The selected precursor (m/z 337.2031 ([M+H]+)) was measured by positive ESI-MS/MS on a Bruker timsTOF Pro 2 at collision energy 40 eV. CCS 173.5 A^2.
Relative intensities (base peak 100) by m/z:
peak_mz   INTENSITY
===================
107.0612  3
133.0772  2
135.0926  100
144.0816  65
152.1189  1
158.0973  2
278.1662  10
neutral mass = 336.1950
precursor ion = C20H25N4O+
fragments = 144.0816 C10H10N+, 135.0926 C8H11N2+, 107.0612 C6H7N2+
formula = C20H24N4O
groups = amide, benzene ring, indole, pyrazole
smiles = Cn1cc(CCC(=O)NCc2[nH]nc3c2CCCC3)c2ccccc21
